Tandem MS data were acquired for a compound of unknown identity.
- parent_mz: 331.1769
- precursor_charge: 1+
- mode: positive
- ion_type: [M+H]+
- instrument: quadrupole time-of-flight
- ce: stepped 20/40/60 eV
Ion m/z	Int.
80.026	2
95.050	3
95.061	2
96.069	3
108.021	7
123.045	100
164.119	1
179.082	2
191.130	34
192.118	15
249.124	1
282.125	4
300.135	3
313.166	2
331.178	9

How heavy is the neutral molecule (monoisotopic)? 330.1692. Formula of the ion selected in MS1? C17H23N4O3+. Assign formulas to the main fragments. 282.125 C16H16N3O2+, 191.130 C10H15N4+, 123.045 C7H7O2+. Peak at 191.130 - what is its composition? C10H15N4+. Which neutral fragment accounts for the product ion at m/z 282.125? CH7NO. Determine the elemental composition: C17H22N4O3. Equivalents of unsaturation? 9. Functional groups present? amide, lactam, furan, pyrazole. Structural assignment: CCc1occc1C(=O)NC1CCC(=O)N(C)C1c1ccnn1C.
